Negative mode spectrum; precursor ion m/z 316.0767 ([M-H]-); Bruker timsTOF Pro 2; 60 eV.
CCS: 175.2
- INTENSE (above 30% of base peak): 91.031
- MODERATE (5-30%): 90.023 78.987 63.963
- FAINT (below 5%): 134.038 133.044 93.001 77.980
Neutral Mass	317.0834
Candidate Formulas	C15H15N3O3S (+1.8 ppm), C12H19ClF3NOS (+3.7 ppm), C10H15F4N3O2S (+5.9 ppm); 59 CHNOPSFCl formulas within 10 ppm
Formula	C15H15N3O3S
Rdbe	10
Groups	amide; sulfone; nitrile; benzene ring
Smiles	CS(=O)(=O)CC(NC(=O)c1cc(C#N)c[nH]1)c1ccccc1
